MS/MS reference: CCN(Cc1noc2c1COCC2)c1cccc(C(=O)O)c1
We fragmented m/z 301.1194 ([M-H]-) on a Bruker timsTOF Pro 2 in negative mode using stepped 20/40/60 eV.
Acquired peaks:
- above 30% of base peak: 164.072 / 301.120
- 5-30%: 92.050 / 94.030 / 104.051 / 118.066 / 124.041 / 148.041 / 229.099
- below 5%: 120.082 / 132.082 / 146.025 / 176.072 / 178.088 / 185.109 / 271.109
Collision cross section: 170.4
